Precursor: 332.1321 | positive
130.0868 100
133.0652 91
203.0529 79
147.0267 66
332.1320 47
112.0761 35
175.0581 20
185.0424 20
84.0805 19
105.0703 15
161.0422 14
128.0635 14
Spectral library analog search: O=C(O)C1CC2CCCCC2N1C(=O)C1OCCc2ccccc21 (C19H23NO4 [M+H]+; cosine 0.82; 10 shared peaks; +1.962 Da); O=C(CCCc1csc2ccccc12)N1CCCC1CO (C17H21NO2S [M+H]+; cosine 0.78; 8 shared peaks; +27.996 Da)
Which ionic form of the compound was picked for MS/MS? [M+H]+
Candidate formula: C18H21NO3S
SMILES: O=C(O)C1CCN(C(=O)CCCc2csc3ccccc23)CC1
Instrument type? Bruker timsTOF Pro 2
Collision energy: stepped 20/40/60 eV
CCS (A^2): 172.9
